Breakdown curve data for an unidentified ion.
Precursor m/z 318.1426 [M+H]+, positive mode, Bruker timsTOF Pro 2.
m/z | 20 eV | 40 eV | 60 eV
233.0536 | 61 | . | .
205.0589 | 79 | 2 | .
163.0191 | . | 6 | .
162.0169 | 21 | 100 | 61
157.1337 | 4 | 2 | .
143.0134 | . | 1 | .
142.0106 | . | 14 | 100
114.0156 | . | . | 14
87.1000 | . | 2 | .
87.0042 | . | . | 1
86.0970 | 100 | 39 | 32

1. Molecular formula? C14H18F3N3O2
2. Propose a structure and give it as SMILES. C(=O)(NC(C)C(=O)N1CCCCC1)c1c[nH]c(C(F)(F)F)c1
